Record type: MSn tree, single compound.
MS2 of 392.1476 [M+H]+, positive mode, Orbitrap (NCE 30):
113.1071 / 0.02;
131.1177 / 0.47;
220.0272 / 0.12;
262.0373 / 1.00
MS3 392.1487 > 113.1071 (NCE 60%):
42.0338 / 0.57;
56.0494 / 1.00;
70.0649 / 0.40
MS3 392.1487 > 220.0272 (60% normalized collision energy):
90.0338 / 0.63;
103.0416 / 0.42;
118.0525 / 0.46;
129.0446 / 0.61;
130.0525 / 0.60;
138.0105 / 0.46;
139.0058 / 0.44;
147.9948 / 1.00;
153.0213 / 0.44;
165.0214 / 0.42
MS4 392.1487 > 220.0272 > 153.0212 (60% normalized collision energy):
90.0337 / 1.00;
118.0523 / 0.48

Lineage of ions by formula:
C18H23ClN5O3+ -(C12H10ClN3O3)-> C6H13N2+
C18H23ClN5O3+ -(C8H16N2O2)-> C10H7ClN3O+
What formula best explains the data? C18H22ClN5O3. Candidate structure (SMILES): CC(=O)Nc1c(C(=O)N2CCN(CCO)CC2)cnn1-c1ccccc1Cl.
